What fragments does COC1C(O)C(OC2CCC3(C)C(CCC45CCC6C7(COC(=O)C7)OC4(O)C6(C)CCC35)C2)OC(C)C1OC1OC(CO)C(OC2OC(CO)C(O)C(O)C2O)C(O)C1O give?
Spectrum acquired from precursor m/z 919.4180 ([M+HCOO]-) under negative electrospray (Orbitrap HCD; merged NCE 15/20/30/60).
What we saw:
**s (30-100%)** 71.0135 101.0241 59.0135 85.0291 95.0135 113.0242
**m (5-30%)** 73.0291 89.0242 83.0135 97.0294 99.0085
